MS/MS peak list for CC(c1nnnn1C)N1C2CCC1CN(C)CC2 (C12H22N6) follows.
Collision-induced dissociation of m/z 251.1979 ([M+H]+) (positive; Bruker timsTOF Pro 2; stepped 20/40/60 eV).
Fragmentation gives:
strong (>30%): 72.081 [C4H10N+] 167.155 [C10H19N2+] 251.198 [C12H23N6+]
medium (5-30%): 96.081 [C6H10N+] 110.097 [C7H12N+] 139.123 [C8H15N2+]
weak (<5%): 68.050 [C4H6N+] 80.050 [C5H6N+] 82.065 [C5H8N+] 83.061 94.065 [C6H8N+] 108.081 [C7H10N+] 111.092 [C6H11N2+]
